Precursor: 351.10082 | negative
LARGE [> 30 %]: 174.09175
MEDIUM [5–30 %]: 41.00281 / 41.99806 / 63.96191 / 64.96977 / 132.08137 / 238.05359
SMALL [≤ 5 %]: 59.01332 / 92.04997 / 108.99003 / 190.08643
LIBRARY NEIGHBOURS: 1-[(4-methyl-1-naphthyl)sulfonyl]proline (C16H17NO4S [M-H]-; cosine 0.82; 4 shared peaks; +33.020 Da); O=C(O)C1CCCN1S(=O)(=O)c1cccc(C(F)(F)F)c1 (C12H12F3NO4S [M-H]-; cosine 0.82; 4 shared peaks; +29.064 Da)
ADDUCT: [M-H]-
CANDIDATE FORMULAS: C9H23ClF2N6S2 (-0.4 ppm), C11H18ClF5N4O (-2.4 ppm), C16H20N2O5S (-3.4 ppm); 55 CHNOPSFCl formulas within 5 ppm
FORMULA: C16H20N2O5S
PRECURSOR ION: C16H19N2O5S-
GROUPS: carboxylic acid, amide, sulfonamide, benzene ring
SMILES: C=CCN(CC(=O)O)S(=O)(=O)c1ccc2c(c1)CCCN2C(C)=O
INSTRUMENT: Orbitrap ID-X
COLLISION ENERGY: 60% (normalized)
